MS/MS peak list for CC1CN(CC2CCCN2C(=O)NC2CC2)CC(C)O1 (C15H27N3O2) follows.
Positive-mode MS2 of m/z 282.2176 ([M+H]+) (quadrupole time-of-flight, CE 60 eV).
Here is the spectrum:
# mass/charge	rel_int	Annotation
67.054	3	C5H7+
82.065	10	C5H8N+
84.081	100	C5H10N+
98.096	2	C6H12N+
127.088	3	C6H11N2O+
128.107	2	C7H14NO+
167.118	17	C9H15N2O+
Ion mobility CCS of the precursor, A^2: 168.4
